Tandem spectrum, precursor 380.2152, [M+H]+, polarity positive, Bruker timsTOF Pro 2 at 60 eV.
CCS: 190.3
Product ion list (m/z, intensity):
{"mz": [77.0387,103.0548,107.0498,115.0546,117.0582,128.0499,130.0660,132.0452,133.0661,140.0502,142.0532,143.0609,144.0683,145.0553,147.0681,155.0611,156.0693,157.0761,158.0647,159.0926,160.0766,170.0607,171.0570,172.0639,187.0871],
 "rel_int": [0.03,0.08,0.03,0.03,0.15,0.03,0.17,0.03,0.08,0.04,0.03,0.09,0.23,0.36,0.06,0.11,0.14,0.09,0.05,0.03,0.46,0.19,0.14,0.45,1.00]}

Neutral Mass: 379.2071
Precursor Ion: C20H28F2N3O2+
Fragments: 187.0871 C11H11N2O+; 144.0683 C9H8N2+; 130.0660 C6H9FNO+
Diagnostic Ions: 77.0387 = phenyl
Formula: C20H27F2N3O2
Smiles: C1CC(OC(F)F)CN1Cc1cn(C(C)(C)C)nc1-c1cccc(OC)c1
